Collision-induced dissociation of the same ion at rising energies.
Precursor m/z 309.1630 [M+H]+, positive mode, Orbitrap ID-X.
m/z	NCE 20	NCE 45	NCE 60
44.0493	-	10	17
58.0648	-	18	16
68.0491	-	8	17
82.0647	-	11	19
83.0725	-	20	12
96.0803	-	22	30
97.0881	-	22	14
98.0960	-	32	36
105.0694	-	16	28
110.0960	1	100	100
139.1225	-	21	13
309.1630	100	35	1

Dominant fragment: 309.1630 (C16H25N2O2S+) at low energy, 110.0960 (C7H12N+) at high energy.
Q: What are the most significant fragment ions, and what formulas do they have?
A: 139.1225 C8H15N2+, 110.0960 C7H12N+, 105.0694 C8H9+, 98.0960 C6H12N+, 97.0881 C6H11N+, 96.0803 C6H10N+, 83.0725 C5H9N+, 82.0647 C5H8N+
Q: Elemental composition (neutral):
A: C16H24N2O2S
Q: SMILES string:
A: Cc1ccc(S(=O)(=O)N2CC3CCN(C)CC3C2)c(C)c1
